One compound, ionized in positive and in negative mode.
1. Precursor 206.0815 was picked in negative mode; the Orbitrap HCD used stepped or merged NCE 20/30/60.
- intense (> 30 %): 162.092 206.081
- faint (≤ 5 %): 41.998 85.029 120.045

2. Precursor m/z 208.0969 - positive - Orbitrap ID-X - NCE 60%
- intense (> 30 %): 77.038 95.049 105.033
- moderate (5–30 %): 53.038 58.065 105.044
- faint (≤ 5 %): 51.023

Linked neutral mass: 207.0888 from 206.0815 as [M-H]-, 207.0896 from 208.0969 as [M+H]+
Elemental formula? C11H13NO3
Major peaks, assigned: from the [M+H]+ precursor, 105.033 C7H5O+, 77.038 C6H5+, 58.065 C3H8N+, 53.038 C4H5+, 51.023 C4H3+
Give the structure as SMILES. CC(C)(NC(=O)c1ccccc1)C(=O)O
Substance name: N-benzoyl-2-methylalanine
